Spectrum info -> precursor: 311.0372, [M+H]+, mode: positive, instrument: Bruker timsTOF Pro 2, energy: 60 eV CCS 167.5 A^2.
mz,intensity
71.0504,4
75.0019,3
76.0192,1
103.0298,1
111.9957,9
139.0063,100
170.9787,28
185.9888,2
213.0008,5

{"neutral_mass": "310.0291", "precursor_ion": "C12H12ClN4O2S+", "formula": "C12H11ClN4O2S", "smiles": "O=C(Nc1nc(-c2ncccc2Cl)ns1)C1CCCO1"}
